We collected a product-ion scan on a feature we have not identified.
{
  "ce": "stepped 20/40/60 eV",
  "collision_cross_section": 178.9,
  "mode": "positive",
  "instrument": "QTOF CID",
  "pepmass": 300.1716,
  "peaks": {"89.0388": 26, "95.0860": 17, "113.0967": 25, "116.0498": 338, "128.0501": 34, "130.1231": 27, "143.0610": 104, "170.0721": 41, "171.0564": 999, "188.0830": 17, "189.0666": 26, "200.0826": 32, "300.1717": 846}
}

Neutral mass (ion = [M+H]+): 300.1716 - 1.0073 = 299.1643 Da.
22 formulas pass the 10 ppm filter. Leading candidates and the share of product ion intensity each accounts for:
C8H23FN7O2P +2.8 ppm, 78%
C17H21N3O2 +3.2 ppm, 100%
C9H25N5O4S +5.3 ppm, 68%
best_formula=C17H21N3O2 ppm_error=+3.2 rdbe=9
How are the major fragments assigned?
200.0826 C11H10N3O+, loss of C6H12O
171.0564 C10H7N2O+, loss of C7H15NO
170.0721 C10H8N3+, loss of C7H14O2
143.0610 C9H7N2+, loss of C8H15NO2
128.0501 C9H6N+, loss of C8H16N2O2
Fragments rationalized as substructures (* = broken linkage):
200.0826 *CNC(=O)c1c[nH]c(-c2ccccc2)n1
171.0564 *C(=O)c1c[nH]c(-c2ccccc2)n1
143.0610 *c1c[nH]c(-c2ccccc2)n1
Annotated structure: N-[(4-methyloxan-4-yl)methyl]-2-phenyl-1H-imidazole-4-carboxamide (C17H21N3O2), CC1(CNC(=O)c2c[nH]c(-c3ccccc3)n2)CCOCC1
